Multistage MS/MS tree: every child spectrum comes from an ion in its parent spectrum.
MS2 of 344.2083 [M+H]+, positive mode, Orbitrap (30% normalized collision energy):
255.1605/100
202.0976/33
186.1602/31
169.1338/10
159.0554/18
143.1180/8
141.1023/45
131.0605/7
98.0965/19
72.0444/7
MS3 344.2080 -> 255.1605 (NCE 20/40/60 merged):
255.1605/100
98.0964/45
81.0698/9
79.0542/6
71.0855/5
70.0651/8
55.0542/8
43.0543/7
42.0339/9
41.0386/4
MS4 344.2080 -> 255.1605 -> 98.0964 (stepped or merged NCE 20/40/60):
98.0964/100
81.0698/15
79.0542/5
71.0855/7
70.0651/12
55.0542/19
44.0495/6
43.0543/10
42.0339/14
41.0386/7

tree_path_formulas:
C18H26N5O2+ -(C3H7NO2)-> C15H19N4+ -(C9H7N3)-> C6H12N+
Question: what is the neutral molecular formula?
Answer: C18H25N5O2
Question: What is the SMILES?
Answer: CN(C)C(=O)N1CCN(C(=O)Cc2[nH]nc3ccccc23)C(C)(C)C1
